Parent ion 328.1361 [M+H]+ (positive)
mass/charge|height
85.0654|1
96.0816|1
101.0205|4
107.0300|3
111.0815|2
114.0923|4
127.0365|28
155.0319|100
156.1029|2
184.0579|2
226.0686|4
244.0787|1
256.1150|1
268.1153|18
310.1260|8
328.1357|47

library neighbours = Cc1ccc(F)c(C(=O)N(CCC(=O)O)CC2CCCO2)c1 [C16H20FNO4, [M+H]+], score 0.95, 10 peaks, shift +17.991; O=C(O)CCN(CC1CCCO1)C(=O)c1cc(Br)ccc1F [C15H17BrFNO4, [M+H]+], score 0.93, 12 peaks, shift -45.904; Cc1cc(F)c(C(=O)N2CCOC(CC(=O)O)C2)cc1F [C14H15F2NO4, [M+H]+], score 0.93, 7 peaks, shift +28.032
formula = C16H19F2NO4
groups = carboxylic acid; amide; benzene ring; aryl fluoride
smiles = Cc1cc(F)c(C(=O)N(CCC(=O)O)CC2CCCO2)cc1F
instrument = Bruker timsTOF Pro 2
collision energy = 20/40/60 eV combined
ccs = 170.5
